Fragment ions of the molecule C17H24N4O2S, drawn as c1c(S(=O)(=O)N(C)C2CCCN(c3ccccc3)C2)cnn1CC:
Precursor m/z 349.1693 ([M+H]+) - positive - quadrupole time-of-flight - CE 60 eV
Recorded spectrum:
strong (>30%): 160.113 [C11H14N+] 158.098 [C11H12N+] 146.097 [C10H12N+] 132.082 [C9H10N+] 130.066 [C9H8N+] 118.066 [C8H8N+] 106.066 [C7H8N+] 104.051 [C7H6N+] 77.040 [C6H5+]
medium (5-30%): 159.023 144.082 [C10H10N+] 117.059 [C8H7N+]
